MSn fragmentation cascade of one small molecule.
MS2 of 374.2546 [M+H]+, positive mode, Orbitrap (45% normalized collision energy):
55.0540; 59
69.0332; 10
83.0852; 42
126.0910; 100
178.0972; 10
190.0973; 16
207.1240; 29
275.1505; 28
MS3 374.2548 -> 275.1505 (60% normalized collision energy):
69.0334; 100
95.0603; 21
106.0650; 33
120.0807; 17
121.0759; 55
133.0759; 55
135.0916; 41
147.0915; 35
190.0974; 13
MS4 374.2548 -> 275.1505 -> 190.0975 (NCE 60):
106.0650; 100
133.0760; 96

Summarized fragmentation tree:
C20H32N5O2+ -(C6H13N)-> C14H19N4O2+ -(C4H7NO)-> C10H12N3O+
Formula: C20H31N5O2
Smiles: CC1CCN(C(=O)N2CC(CNC(=O)C3CC3)C(c3cncn3C)C2)CC1
